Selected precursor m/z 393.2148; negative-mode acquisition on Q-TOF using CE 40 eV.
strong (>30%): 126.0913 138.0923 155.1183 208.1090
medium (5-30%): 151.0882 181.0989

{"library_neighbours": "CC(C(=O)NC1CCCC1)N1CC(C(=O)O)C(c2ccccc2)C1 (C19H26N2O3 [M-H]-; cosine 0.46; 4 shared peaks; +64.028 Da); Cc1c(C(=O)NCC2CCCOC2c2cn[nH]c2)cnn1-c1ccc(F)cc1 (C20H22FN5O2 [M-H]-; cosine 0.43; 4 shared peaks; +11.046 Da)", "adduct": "[M+HCOO]-", "formula": "C18H28N4O3", "fragments": "155.1183 C8H15N2O-; 138.0923 C8H12NO-; 126.0913 C7H12NO-", "smiles": "COc1c(C)cnc(CNC(=O)NCCC(=O)NC2CCCC2)c1C"}
